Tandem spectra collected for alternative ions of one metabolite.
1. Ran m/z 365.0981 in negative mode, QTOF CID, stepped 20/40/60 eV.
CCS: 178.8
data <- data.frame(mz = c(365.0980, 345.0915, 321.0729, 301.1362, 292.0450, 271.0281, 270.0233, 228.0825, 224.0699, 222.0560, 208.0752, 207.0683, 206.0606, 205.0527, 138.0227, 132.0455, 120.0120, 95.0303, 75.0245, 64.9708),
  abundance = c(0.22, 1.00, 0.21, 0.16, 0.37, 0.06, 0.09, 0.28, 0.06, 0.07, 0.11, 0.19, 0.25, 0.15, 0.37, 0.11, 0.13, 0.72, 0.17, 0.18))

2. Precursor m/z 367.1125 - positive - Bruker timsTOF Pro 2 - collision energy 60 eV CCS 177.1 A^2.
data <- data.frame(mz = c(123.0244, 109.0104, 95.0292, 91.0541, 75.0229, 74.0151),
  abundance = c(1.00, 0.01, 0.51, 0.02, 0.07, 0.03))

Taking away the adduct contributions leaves 366.1054 from 365.0981 as [M-H]-; 366.1052 from 367.1125 as [M+H]+.
- Best-fit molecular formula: C17H19FN2O4S
- Assign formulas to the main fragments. from the [M+H]+ precursor, 123.0244 C7H4FO+, 95.0292 C6H4F+, 75.0229 C6H3+, 74.0151 C6H2+
- Inferred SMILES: CN(CCO)S(=O)(=O)c1ccccc1CNC(=O)c1ccccc1F
- What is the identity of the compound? 2-fluoro-N-({2-[(2-hydroxyethyl)(methyl)sulfamoyl]phenyl}methyl)benzamide
